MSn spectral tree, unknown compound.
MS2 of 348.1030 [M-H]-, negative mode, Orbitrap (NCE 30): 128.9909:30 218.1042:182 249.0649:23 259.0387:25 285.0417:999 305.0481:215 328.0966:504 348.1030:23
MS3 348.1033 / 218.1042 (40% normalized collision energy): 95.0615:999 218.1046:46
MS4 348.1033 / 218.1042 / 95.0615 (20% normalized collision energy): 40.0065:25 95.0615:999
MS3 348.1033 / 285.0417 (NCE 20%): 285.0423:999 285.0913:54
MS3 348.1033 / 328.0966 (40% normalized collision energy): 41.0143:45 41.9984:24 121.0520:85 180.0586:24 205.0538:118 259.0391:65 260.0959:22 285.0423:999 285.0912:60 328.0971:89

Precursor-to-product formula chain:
C16H16ClFN5O-, minus C6H4ClF gives C10H12N5O-
C16H16ClFN5O-, minus C3H8F gives C13H8ClN5O-
C16H16ClFN5O-, minus FH gives C16H15ClN5O-
FORMULA	C16H17ClFN5O
SMILES	CC(C)C(Nc1nc2c(cnn2C)c(=O)[nH]1)c1ccc(Cl)cc1F
